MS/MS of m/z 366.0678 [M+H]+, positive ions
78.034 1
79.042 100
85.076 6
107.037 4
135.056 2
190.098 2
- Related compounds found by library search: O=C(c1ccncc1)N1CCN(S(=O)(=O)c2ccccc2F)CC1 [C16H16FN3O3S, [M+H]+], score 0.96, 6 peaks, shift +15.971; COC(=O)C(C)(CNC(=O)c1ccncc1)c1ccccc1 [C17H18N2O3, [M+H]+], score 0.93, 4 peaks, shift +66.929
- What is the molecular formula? C16H16ClN3O3S
- Annotate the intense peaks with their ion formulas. 85.076 C4H9N2+; 79.042 C5H5N+
- Which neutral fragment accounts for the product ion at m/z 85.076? C12H8ClNO3S
- Detected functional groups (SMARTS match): amide; sulfonamide; benzene ring; pyridine; piperazine; aryl chloride
- In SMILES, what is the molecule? O=C(c1ccncc1)N1CCN(S(=O)(=O)c2cccc(Cl)c2)CC1
- Identity: 1-(3-chlorobenzenesulfonyl)-4-(pyridine-4-carbonyl)piperazine
- MS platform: Bruker timsTOF Pro 2
- CE: 60 eV
- CCS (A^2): 187.9
